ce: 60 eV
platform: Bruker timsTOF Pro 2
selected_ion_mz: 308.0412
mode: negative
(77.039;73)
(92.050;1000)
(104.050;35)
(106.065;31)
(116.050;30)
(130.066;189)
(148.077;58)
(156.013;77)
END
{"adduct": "[M-H]-", "formula": "C11H13F2NO5S", "groups": "carboxylic acid, sulfone, alcohol, aniline nitrogen, benzene ring", "name": "3-[(2-difluoromethanesulfonylphenyl)amino]-2-hydroxy-2-methylpropanoic acid", "smiles": "CC(O)(CNc1ccccc1S(=O)(=O)C(F)F)C(=O)O"}
